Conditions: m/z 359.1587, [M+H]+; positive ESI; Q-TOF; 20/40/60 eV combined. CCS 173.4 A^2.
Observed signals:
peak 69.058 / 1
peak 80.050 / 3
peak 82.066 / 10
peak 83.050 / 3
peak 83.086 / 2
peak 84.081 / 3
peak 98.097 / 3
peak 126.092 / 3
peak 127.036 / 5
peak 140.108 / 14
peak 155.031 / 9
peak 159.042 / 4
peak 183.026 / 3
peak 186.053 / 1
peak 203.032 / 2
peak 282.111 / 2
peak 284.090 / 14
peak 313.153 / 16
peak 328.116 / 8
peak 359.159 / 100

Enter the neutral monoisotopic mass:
358.1504
Candidate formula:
C17H21F3N2O3
Best-matching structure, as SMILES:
c1cccc(C(C(=O)O)N2CCC(CC(=O)NC)CC2)c1C(F)(F)F
